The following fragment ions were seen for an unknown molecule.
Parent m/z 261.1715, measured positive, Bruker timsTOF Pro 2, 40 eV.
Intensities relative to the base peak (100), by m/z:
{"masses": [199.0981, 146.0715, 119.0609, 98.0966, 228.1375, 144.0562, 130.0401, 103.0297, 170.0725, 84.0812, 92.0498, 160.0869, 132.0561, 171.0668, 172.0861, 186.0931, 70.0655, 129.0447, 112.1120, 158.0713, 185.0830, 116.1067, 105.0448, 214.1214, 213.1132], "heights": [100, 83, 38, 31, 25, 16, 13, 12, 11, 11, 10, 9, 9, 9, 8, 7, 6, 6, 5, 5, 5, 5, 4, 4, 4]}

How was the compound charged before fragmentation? [M+H]+
What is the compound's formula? C14H20N4O
Canonical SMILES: CC(O)CN1CCN(c2ccc(C#N)nc2)C(C)C1
